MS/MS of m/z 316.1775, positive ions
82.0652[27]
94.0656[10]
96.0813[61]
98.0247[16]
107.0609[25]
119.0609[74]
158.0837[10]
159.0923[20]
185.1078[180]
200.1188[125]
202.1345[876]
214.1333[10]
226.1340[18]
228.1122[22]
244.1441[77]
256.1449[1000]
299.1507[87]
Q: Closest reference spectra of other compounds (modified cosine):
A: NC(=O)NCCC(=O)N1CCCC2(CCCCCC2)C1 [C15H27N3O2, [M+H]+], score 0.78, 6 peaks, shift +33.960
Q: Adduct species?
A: [M+H]+
Q: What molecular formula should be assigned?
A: C16H21N5O2
Q: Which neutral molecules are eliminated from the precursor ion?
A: H3N (ammonia) to 299.1507
Q: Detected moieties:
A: amide, urea, benzene ring, piperidine, imidazole
Q: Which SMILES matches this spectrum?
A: NC(=O)NCCC(=O)N1CCC(c2nc3ccccc3[nH]2)CC1
Q: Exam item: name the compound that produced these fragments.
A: {3-[4-(1H-1,3-benzodiazol-2-yl)piperidin-1-yl]-3-oxopropyl}urea
Q: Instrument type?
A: Bruker timsTOF Pro 2
Q: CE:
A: 40 eV
Q: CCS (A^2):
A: 170.7
